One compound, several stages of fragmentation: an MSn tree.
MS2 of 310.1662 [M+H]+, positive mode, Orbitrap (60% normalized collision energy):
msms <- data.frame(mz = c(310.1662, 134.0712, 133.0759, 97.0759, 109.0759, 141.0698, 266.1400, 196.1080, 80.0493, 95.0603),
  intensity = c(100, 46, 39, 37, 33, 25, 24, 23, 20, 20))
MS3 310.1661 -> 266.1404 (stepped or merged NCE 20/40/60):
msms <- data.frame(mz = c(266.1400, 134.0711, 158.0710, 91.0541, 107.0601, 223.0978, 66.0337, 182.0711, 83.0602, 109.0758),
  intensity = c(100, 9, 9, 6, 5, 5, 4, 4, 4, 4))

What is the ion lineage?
C17H20N5O+ -(C2H4O)-> C15H16N5+
FORMULA: C17H19N5O
SMILES: Cc1ccc(-c2nc3nc(C)cc(N4CCOCC4)n3n2)cc1
